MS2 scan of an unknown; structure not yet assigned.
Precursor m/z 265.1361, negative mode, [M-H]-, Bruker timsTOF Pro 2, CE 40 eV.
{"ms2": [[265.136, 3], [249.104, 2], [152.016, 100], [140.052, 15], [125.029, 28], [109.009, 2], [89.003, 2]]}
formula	C14H19FN2O2
smiles	COc1cc(F)cc(NC(=O)CC2CCNCC2)c1
